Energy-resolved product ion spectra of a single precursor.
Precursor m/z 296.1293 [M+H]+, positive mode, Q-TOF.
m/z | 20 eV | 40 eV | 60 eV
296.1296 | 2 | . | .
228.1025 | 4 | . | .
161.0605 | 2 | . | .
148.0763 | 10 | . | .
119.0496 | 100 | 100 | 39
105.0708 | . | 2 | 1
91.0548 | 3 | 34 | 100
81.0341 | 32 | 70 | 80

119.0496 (C8H7O+) dominates at low energy and 91.0548 (C7H7+) at high energy.
FRAGMENTS: 148.0763 C9H10NO+, 119.0496 C8H7O+, 91.0548 C7H7+, 81.0341 C5H5O+
FORMULA: C18H17NO3
SMILES: c1(C(=O)N(Cc2ccco2)Cc2ccco2)ccc(C)cc1
